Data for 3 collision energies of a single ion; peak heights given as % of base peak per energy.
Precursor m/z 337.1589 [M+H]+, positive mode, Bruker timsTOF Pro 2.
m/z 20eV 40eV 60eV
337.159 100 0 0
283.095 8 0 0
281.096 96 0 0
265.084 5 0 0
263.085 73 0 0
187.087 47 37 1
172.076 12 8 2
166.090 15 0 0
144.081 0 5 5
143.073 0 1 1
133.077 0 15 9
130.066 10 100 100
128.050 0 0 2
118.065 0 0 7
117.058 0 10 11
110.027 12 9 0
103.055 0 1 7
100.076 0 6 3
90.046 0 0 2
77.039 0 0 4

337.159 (C17H25N2O3S+) is most intense at low collision energy but is overtaken by 130.066 (C9H8N+) at high collision energy.
- Main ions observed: 281.096 C13H17N2O3S+, 263.085 C13H15N2O2S+, 187.087 C11H11N2O+, 172.076 C11H10NO+, 166.090 C6H16NO2S+, 130.066 C9H8N+, 117.058 C8H7N+, 110.027 C2H8NO2S+
- MolecularFormula: C17H24N2O3S
- Enter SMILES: CC(C)(C)S(=O)(=O)CCNC(=O)CCn1ccc2ccccc21
